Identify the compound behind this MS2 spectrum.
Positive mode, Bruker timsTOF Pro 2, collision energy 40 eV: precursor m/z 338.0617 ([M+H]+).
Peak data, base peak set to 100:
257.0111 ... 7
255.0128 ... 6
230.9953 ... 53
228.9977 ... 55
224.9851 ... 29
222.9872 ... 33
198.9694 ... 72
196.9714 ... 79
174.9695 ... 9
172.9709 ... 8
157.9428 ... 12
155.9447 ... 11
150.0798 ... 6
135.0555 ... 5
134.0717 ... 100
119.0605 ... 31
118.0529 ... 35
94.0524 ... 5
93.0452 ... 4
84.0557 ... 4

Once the [M+H]+ adduct is accounted for, M = 338.0617 - 1.0073 = 337.0544 Da.
Elemental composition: C13H16BrN5O, +1.8 ppm, RDBE 8.
Proposed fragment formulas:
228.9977 C8H10BrN2O+, loss of C5H7N3
222.9872 C9H8BrN2+, loss of C4H9N3O
196.9714 C7H6BrN2+, loss of C6H11N3O
134.0717 C7H8N3+, loss of C6H9BrN2O
118.0529 C7H6N2+, loss of C6H11BrN3O
Bond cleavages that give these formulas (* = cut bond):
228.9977 *C(CN(*)c1ncccc1Br)OC
222.9872 *C1CC(*)N(c2ncccc2Br)C1
With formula C13H16BrN5O, the structure that explains the spectrum is COC1CC(c2nc(C)n[nH]2)N(c2ncccc2Br)C1.
